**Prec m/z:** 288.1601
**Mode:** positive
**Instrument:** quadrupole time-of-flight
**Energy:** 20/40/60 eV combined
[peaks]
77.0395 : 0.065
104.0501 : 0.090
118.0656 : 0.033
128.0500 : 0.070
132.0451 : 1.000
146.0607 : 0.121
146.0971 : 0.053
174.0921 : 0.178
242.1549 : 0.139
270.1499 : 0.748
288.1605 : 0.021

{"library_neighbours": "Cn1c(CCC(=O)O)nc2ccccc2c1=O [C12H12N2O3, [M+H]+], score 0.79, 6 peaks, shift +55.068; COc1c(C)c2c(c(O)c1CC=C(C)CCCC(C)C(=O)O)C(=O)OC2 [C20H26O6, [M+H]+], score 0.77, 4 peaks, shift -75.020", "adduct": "[M+H]+", "formula": "C17H21NO3", "precursor_ion": "C17H22NO3+", "fragments": "270.1499 C17H20NO2+; 242.1549 C16H20NO+; 174.0921 C11H12NO+; 146.0607 C9H8NO+; 132.0451 C8H6NO+", "rdbe": "8", "name": "1-[2-oxo-2-(2,3,4,5-tetrahydro-1H-1-benzazepin-1-yl)ethyl]cyclobutane-1-carboxylic acid", "smiles": "C(=O)(CC1(C(=O)O)CCC1)N1CCCCc2ccccc21"}
